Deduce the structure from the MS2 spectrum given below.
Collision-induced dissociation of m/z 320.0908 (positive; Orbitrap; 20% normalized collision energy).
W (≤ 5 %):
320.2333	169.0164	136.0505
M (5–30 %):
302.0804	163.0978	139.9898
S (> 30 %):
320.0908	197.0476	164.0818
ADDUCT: [M+H]+
FORMULA: C14H14ClN5O2
GROUPS: amide, pyridine, aryl chloride
SMILES: O=C(NCCCNC(=O)c1cccnc1Cl)c1cnccn1
